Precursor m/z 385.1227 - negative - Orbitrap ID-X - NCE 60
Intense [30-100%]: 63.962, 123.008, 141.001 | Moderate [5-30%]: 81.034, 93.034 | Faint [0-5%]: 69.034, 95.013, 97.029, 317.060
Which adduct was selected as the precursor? [M-H]-. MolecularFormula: C20H22N2O4S. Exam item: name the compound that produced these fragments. N1,N1-dimethyl-N3-[(1r,3r)-3-(benzenesulfonyl)cyclobutyl]benzene-1,3-dicarboxamide. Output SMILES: CN(C)C(=O)c1cccc(C(=O)NC2CC(S(=O)(=O)c3ccccc3)C2)c1.
